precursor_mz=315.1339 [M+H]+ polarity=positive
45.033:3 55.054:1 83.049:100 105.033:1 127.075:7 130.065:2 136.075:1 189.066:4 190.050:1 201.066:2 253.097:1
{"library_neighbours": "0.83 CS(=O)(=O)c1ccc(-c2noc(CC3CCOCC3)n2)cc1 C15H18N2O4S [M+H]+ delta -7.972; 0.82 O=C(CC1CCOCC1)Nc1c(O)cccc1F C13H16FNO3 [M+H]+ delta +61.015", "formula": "C17H18N2O4", "fragments": "189.066 C10H9N2O2+, 127.075 C7H11O2+, 83.049 C5H7O+", "smiles": "O=C(c1cc(-c2ccccc2)on1)N1CCC2(CC1)OCCO2", "instrument": "Orbitrap ID-X", "collision_energy": "30% (normalized)"}
